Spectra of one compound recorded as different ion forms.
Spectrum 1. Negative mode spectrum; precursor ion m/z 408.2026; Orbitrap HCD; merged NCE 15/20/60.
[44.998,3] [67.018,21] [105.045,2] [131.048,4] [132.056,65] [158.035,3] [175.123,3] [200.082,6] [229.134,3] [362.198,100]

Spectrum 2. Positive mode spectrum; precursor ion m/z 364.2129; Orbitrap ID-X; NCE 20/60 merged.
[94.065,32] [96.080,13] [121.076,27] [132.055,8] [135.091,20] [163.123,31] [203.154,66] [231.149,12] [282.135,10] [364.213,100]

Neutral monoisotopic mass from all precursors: 363.2044 from 408.2026 as [M+HCOO]-, 363.2056 from 364.2129 as [M+H]+.
Q: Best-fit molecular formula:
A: C21H25N5O
Q: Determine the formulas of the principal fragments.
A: from the [M+H]+ precursor, 231.149 C14H19N2O+, 203.154 C13H19N2+, 163.123 C10H15N2+, 135.091 C8H11N2+, 121.076 C7H9N2+
Q: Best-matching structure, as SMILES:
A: O=C(Nc1ccc2[nH]ncc2c1)C1CCn2c(cnc2C2CCCCC2)C1
